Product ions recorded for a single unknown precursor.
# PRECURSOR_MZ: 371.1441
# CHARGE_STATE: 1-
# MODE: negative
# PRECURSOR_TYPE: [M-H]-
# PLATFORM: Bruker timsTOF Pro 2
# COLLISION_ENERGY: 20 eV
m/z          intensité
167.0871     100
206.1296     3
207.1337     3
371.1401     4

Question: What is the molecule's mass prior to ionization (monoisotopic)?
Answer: 372.1508
Question: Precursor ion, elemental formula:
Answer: C20H23N2O3S-
Question: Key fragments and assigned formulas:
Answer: 167.0871 C13H11-
Question: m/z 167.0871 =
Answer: C13H11-
Question: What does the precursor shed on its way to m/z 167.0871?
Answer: C7H12N2O3S
Question: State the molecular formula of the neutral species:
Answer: C20H24N2O3S
Question: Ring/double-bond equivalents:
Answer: 10
Question: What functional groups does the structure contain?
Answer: amide; sulfone; tertiary amine; benzene ring
Question: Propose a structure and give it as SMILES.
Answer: O=C(NCCN1CCS(=O)(=O)CC1)C(c1ccccc1)c1ccccc1
